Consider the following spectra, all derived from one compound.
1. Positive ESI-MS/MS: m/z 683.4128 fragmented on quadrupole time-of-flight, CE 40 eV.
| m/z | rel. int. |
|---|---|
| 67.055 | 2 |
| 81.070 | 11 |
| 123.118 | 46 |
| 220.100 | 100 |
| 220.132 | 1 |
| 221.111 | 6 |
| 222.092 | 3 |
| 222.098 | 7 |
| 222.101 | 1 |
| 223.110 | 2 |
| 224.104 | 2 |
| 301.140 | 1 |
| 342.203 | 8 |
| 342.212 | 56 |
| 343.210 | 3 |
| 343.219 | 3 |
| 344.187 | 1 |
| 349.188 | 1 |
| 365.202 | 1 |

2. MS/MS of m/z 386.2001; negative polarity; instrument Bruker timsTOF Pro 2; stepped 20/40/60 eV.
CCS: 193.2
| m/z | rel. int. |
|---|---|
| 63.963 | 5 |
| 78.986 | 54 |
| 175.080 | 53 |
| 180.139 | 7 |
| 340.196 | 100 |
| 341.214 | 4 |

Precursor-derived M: 341.2028 from 683.4128 as [2M+H]+, 341.2019 from 386.2001 as [M+HCOO]-.
1. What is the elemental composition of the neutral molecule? C18H31NO3S
2. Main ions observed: from the [M+HCOO]- precursor, 340.196 C18H30NO3S-, 180.139 C11H18NO-, 175.080 C8H15O2S-, 78.986 CH3O2S-, 63.963 O2S-
3. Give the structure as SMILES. CC(NC(=O)CS(=O)(=O)CC1CCCCC1)C1CC2CCC1C2
